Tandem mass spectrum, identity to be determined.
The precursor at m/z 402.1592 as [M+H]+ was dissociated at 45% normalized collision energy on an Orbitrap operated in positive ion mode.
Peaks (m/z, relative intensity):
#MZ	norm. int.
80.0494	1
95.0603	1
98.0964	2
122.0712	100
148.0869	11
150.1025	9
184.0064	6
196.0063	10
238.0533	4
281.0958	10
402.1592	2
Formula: C19H23N5O3S
Smiles: O=C1c2ccccc2S(=O)(=O)N1CCCCN1CCN(c2ncccn2)CC1
Name: Ipsapirone
